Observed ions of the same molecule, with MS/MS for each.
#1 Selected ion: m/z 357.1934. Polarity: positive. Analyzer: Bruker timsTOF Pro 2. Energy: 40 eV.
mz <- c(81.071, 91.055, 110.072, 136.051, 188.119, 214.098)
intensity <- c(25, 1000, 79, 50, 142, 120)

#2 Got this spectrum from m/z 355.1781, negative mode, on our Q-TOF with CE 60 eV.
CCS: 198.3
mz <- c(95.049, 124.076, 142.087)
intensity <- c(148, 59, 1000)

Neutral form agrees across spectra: 356.1861 from 357.1934 as [M+H]+; 356.1854 from 355.1781 as [M-H]-.
Formula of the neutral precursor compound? C19H24N4O3
For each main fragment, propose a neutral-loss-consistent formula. from the [M-H]- precursor, 142.087 C7H12NO2-; 124.076 C7H10NO-; 95.049 C6H7O-
Write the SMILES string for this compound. Cc1cc(NC(=O)NC2CCC(C(=O)O)CC2)n(Cc2ccccc2)n1
Name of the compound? 4-{[(1-benzyl-3-methyl-1H-pyrazol-5-yl)carbamoyl]amino}cyclohexane-1-carboxylic acid
